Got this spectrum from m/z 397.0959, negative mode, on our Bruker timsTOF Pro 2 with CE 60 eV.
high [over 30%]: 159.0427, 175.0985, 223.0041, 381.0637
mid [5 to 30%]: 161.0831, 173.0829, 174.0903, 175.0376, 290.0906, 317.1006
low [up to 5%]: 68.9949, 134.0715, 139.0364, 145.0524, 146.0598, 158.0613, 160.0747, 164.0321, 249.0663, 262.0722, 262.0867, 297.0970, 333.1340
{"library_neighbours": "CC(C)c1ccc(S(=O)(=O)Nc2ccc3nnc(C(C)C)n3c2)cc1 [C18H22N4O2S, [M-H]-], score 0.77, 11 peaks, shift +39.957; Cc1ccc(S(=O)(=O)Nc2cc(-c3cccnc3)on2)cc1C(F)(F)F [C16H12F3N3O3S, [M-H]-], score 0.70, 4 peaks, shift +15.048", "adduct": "[M-H]-", "candidate_formulas": "C11H17ClF2N8O4 (+0.6 ppm), C17H17F3N4O2S (+1.9 ppm), C19H24ClFN2S2 (-5.5 ppm), C15H19FN6O2S2 (+9.2 ppm); 195 CHNOPSFCl formulas within 10 ppm", "formula": "C17H17F3N4O2S", "groups": "sulfonamide, benzene ring, pyridine, trifluoromethyl", "smiles": "CC(C)c1nnc2ccc(NS(=O)(=O)c3ccc(CC(F)(F)F)cc3)cn12"}
